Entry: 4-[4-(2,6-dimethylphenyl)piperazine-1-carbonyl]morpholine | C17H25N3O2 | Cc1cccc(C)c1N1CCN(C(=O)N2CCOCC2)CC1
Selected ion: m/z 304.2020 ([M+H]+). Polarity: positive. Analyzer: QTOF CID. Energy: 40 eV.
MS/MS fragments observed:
70.029	67
114.055	100
132.081	4
157.097	4
183.113	4
187.123	5
189.137	4
217.134	21
Collision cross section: 170.1
